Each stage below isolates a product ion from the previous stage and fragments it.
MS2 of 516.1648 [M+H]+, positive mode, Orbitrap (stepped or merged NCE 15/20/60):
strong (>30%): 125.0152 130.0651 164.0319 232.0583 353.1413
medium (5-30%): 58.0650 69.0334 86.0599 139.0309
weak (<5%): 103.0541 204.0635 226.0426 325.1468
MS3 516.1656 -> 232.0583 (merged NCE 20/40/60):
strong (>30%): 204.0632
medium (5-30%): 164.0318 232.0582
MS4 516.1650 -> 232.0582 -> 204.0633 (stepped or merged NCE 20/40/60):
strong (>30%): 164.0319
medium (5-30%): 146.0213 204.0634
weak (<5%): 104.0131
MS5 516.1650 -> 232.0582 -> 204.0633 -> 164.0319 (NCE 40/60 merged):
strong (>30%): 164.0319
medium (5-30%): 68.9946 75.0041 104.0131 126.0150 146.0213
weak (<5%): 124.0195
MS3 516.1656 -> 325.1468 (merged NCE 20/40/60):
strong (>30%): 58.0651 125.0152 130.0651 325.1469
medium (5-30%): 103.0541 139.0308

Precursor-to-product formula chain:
C27H26ClF3N3O2+ -(C17H17ClN2)-> C10H9F3NO2+ -(CO)-> C9H9F3NO+ -(C3H4)-> C6H5F3NO+
C27H26ClF3N3O2+ -(C7H4F3NO2)-> C20H22ClN2+
Formula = C27H25ClF3N3O2
Smiles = CC(C)(Oc1ccc(C(F)(F)F)cn1)C(=O)NC(C)C(Cc1ccc(Cl)cc1)c1cccc(C#N)c1
